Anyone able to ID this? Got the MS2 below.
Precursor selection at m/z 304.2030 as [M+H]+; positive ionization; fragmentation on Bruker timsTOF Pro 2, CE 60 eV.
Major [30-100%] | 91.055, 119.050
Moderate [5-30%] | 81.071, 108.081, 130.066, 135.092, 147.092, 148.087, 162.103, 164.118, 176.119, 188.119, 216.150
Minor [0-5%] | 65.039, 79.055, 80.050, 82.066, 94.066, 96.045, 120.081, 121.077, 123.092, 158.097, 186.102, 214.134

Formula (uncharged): C17H25N3O2. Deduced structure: NCC1CCN(C(=O)c2cccc(CN3CCOCC3)c2)C1. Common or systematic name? 1-(1-{3-[(morpholin-4-yl)methyl]benzoyl}pyrrolidin-3-yl)methanamine.
